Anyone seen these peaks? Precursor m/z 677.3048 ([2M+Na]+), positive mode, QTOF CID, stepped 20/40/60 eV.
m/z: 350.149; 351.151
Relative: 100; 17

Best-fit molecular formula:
C18H21N3O3
